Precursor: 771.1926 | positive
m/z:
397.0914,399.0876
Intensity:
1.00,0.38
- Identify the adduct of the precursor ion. [2M+Na]+
- Molecular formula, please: C17H18ClF3N2O2
- Write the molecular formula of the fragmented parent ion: C34H36Cl2F6N4NaO4+
- Which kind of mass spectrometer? Bruker timsTOF Pro 2
- Energy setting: 20/40/60 eV combined
- Collision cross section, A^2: 271.0
